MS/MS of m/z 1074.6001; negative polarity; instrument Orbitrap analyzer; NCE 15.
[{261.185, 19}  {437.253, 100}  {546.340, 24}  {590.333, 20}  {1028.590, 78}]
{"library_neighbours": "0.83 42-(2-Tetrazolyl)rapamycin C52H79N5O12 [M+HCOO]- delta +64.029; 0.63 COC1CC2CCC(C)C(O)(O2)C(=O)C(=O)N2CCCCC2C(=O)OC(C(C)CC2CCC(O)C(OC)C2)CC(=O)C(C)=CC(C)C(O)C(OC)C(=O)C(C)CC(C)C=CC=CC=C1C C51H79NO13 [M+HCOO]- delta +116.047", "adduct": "[M+HCOO]-", "neutral_mass": "1029.6025", "formula": "C56H87NO16", "class": "Phenylpropanoids and polyketides > Macrolide lactams", "name": "Temsirolimus", "smiles": "COC1CC2CCC(C)C(O)(O2)C(=O)C(=O)N2CCCCC2C(=O)OC(C(C)CC2CCC(OC(=O)C(C)(CO)CO)C(OC)C2)CC(=O)C(C)C=C(C)C(O)C(OC)C(=O)C(C)CC(C)C=CC=CC=C1C"}
